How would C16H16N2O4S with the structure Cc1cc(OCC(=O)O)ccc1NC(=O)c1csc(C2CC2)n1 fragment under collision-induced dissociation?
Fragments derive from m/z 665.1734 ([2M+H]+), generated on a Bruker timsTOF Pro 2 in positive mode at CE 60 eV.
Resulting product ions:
HIGH (over 30%): m/z 152.017 [C7H6NOS+]
MID (5 to 30%): m/z 93.065 106.067 [C7H8N+] 108.080 [C7H10N+]
LOW (up to 5%): m/z 136.075 [C8H10NO+]
CCS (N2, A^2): 254.3
